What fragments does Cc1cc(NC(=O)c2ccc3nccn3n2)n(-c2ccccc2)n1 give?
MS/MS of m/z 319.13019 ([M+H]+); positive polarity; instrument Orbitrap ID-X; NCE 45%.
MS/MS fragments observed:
```
"81.04446","3" C4H5N2+
"116.04930","3"
"118.03976","4" C6H4N3+
"120.05536","42" C6H6N3+
"129.04446","4"
"130.02859","2"
"131.06014","16"
"132.04414","9"
"133.07582","4"
"146.03464","5" C7H4N3O+
"157.07577","3" C10H9N2+
"159.05501","13"
"164.04532","16"
"173.07086","2"
"200.08168","100" C11H10N3O+
"319.13007","8" C17H15N6O+
```
